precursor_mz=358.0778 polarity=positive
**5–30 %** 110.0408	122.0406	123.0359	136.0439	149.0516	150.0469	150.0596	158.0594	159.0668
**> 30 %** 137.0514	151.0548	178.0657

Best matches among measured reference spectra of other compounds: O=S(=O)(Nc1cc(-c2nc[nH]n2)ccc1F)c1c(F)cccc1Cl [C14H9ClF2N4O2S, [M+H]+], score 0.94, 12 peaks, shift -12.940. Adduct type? [M+H]+. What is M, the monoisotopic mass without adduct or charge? 357.0696. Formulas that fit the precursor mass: C10H18Cl2FN7S (-0.1 ppm), C16H12FN5O2S (+2.7 ppm), C15H14ClF2N3O3 (+3.8 ppm), C11H21ClN3O4PS (+7.4 ppm), C7H19F3N5O2PS2 (+9.9 ppm); 118 CHNOPSFCl formulas within 10 ppm. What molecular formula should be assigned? C16H12FN5O2S. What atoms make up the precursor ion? C16H13FN5O2S+. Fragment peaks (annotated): 159.0668 C8H7N4+; 110.0408 C6H5FN+. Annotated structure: Cc1cccc(S(=O)(=O)Nc2cc(-c3nc[nH]n3)ccc2F)c1C#N. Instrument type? Bruker timsTOF Pro 2. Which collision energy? 60 eV. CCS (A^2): 176.4.
